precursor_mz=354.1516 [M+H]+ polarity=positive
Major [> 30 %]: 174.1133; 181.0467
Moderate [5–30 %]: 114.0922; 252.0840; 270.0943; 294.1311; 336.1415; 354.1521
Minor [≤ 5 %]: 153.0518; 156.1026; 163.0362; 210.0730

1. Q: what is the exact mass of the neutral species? 353.1439
2. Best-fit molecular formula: C18H21F2NO4
3. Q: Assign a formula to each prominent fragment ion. 336.1415 C18H20F2NO3+; 181.0467 C10H7F2O+; 174.1133 C8H16NO3+
4. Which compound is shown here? 3-{1-[2-(3,4-difluorophenyl)cyclopropyl]-N-(oxan-4-yl)formamido}propanoic acid
5. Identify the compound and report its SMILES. O=C(O)CCN(C(=O)C1CC1c1ccc(F)c(F)c1)C1CCOCC1
6. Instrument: Bruker timsTOF Pro 2
7. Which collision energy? 20 eV
8. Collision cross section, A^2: 182.1
